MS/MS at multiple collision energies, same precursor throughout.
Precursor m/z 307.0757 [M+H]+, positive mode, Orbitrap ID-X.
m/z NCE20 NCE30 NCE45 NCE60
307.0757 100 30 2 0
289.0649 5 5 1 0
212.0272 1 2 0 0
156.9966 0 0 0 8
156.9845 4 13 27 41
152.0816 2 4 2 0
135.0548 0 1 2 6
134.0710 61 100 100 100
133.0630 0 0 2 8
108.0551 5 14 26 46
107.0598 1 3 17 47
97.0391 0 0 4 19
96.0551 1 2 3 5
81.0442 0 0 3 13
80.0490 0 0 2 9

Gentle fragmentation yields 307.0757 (C14H13ClFN4O+) as the main ion, while stronger fragmentation makes 134.0710 (C7H8N3+) the main ion.
Main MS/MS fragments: 134.0710 C7H8N3+, 108.0551 C5H6N3+, 107.0598 C6H7N2+, 97.0391 C4H5N2O+, 81.0442 C4H5N2+. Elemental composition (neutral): C14H12ClFN4O. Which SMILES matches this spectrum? O=C(NC1CN(c2cnccn2)C1)c1cc(F)cc(Cl)c1.
